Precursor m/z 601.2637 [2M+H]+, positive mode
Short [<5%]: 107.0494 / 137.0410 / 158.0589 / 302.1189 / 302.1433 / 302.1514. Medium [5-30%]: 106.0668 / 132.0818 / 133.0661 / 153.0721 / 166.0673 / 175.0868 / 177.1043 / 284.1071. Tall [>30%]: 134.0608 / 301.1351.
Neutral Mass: 300.1274
Formula: C17H17FN2O2
Fragments: 301.1351 C17H18FN2O2+; 175.0868 C10H11N2O+; 158.0589 C10H8NO+; 107.0494 C7H7O+
Smiles: NC(=O)c1cccc(CN2CCOc3cccc(F)c3C2)c1
Instrument: Bruker timsTOF Pro 2
Collision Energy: 60 eV
Ccs: 228.1
